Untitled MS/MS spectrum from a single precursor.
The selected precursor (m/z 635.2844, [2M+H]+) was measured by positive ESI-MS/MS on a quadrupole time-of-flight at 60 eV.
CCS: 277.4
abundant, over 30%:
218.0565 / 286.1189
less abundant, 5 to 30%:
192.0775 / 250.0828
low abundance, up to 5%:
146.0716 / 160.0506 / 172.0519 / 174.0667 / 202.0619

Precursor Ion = C32H39N6O8+
Fragments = 286.1189 C15H16N3O3+, 250.0828 C11H12N3O4+, 218.0565 C10H8N3O3+, 192.0775 C9H10N3O2+, 160.0506 C8H6N3O+
Formula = C16H19N3O4
Smiles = COC(=O)c1n[nH]c2ccc(NC(=O)COC3CCCC3)cc12
Name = methyl 5-[2-(cyclopentyloxy)acetamido]-1H-indazole-3-carboxylate
